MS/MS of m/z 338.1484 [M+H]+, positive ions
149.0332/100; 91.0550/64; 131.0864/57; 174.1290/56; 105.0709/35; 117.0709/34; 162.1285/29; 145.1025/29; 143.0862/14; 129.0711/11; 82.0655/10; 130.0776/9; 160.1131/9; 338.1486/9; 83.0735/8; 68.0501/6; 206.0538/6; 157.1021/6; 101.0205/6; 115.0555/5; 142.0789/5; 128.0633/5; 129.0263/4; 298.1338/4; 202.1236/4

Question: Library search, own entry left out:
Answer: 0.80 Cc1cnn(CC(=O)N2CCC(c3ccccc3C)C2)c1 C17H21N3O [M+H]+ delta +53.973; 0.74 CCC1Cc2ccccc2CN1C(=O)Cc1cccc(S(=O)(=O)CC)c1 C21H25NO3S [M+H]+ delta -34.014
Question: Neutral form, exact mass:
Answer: 337.1402
Question: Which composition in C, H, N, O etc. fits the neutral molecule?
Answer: C17H18F3N3O
Question: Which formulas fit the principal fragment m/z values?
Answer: 149.0332 C5H4F3N2+; 83.0735 C5H9N+; 82.0655 C5H8N+
Question: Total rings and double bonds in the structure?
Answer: 9
Question: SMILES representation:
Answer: O=C(Cn1ccc(C(F)(F)F)n1)N1CCC(Cc2ccccc2)C1
Question: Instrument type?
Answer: Bruker timsTOF Pro 2
Question: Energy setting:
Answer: 40 eV
Question: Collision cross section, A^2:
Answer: 175.4
